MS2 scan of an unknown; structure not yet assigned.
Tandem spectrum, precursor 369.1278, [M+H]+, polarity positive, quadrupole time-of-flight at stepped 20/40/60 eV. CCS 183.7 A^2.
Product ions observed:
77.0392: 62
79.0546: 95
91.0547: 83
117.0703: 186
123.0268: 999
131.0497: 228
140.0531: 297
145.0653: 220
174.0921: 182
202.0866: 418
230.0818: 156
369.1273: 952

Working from [M+H]+: M = 369.1278 - 1.0073 = 368.1205 Da.
Formula: C20H20N2O3S, +2.9 ppm, RDBE 12 (one of 111 candidates at 10 ppm).
Subformula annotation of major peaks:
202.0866 C12H12NO2+, loss of C8H9NOS
145.0653 C10H9O+, loss of C10H12N2O2S
140.0531 C7H10NS+, loss of C13H11NO3
131.0497 C9H7O+, loss of C11H14N2O2S
123.0268 C7H7S+, loss of C13H14N2O3
Here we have 3-methyl-1-(2-oxo-2-{4H,5H,6H,7H-thieno[3,2-c]pyridin-5-yl}ethyl)-3-phenylpyrrolidine-2,5-dione, C20H20N2O3S, whose SMILES is CC1(c2ccccc2)CC(=O)N(CC(=O)N2CCc3sccc3C2)C1=O.
Closely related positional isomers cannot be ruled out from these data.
